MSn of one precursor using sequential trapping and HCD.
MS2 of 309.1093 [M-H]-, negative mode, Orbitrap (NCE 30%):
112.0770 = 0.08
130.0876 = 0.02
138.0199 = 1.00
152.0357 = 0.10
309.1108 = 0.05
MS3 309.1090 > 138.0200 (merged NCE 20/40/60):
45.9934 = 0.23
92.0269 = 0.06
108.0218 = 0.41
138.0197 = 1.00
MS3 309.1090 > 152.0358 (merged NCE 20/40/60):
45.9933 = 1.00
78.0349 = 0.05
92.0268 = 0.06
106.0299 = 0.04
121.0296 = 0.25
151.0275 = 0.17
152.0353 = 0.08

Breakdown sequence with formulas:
C14H17N2O6- -(C8H13NO3)-> C6H4NO3-
C14H17N2O6- -(C7H11NO3)-> C7H6NO3-
FORMULA	C14H18N2O6
SMILES	C(Oc1ccc([N+](=O)[O-])cc1)C(=O)NC(C)(C)CCC(=O)O
